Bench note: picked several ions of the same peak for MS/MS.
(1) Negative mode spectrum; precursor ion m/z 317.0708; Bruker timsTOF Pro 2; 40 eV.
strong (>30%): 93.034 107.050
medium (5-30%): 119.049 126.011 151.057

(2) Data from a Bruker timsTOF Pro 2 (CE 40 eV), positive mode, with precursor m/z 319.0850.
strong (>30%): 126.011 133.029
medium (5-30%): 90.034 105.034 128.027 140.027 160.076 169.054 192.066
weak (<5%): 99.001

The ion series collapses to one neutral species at 318.0781 from 317.0708 as [M-H]-; 318.0777 from 319.0850 as [M+H]+.
1. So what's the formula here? C16H15ClN2O3
2. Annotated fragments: from the [M+H]+ precursor, 192.066 C10H10NO3+, 169.054 C8H10ClN2+, 133.029 C8H5O2+, 128.027 C6H7ClN+, 126.011 C6H5ClN+
3. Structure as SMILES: O=C(O)c1cccc2c1OCCN(Cc1cncc(Cl)c1)C2
